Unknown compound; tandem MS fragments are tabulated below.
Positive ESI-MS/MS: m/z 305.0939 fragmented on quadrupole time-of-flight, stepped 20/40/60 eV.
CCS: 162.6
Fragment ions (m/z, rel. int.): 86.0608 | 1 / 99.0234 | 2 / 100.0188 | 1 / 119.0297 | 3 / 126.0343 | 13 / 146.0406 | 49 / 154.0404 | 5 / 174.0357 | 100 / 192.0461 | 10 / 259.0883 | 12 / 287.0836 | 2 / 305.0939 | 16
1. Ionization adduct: [M+H]+
2. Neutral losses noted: CH2O2 (formic acid (or H2O + CO)) to 259.0883
3. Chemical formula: C15H13FN2O4
4. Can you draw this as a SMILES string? O=C(O)C1COCCN1C(=O)c1cc(F)cc2cccnc12
